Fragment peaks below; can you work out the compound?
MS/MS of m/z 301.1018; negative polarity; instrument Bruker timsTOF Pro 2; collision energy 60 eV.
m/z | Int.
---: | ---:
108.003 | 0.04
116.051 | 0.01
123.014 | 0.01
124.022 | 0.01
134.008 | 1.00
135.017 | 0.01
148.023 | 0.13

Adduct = [M-H]-
Neutral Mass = 302.1089
Precursor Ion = C16H17N2O2S-
Fragments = 148.023 C8H6NS-; 134.008 C7H4NS-
Formula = C16H18N2O2S
Rdbe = 9
Groups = carboxylic acid, tertiary amine, benzene ring, pyrrolidine, thiazole
Smiles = O=C(O)C1C2CCCC2CN1Cc1nc2ccccc2s1
